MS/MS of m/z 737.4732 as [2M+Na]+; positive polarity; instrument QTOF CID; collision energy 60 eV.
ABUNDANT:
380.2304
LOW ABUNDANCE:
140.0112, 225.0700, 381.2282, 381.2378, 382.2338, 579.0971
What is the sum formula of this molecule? C21H31N3O2. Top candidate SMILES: CCN(CC)C1CCN(C(=O)C(C(C)C)N2Cc3ccccc3C2=O)C1.
